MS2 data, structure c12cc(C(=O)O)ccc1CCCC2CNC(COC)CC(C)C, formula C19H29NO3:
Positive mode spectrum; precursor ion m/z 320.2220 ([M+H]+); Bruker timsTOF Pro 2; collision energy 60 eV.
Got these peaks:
Large (> 30 %): 91.0546 [C7H7+]	105.0703 [C8H9+]	115.0547 [C9H7+]	117.0701 [C9H9+]	128.0622 [C10H8+]	129.0696 [C10H9+]	130.0776 [C10H10+]
Medium (5–30 %): 103.0546 [C8H7+]	127.0547 [C10H7+]	143.0858 [C11H11+]	145.1015 [C11H13+]	171.0815 [C12H11O+]
